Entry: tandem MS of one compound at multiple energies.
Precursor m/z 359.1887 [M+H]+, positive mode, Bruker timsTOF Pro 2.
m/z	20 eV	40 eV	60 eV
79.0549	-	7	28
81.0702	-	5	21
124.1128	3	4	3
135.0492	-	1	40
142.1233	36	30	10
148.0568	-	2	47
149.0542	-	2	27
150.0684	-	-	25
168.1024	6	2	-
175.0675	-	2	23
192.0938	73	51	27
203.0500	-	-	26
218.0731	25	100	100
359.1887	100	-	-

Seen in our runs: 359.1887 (C19H24FN4O2+) tops the low-energy scan, 218.0731 (C11H9FN3O+) tops the high-energy scan.
Q: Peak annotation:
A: 218.0731 C11H9FN3O+, 192.0938 C10H11FN3+, 175.0675 C10H8FN2+, 142.1233 C8H16NO+, 81.0702 C6H9+
Q: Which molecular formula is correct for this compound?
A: C19H23FN4O2
Q: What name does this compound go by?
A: N-[5-(4-fluorophenyl)-1-methyl-1H-pyrazol-3-yl]-7-(hydroxymethyl)-6-azaspiro[3.4]octane-6-carboxamide
Q: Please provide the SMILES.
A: Cn1nc(NC(=O)N2CC3(CCC3)CC2CO)cc1-c1ccc(F)cc1
